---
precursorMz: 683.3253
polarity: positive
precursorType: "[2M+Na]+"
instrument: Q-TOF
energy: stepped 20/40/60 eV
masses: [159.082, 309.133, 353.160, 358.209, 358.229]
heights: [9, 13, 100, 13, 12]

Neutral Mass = 330.1692
Formula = C17H22N4O3
Precursor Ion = C34H44N8NaO6+
Smiles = Cc1c(NC(=O)NCc2cccc(C(=O)O)c2)cnn1CC(C)C
Name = 3-[({[5-methyl-1-(2-methylpropyl)-1H-pyrazol-4-yl]carbamoyl}amino)methyl]benzoic acid
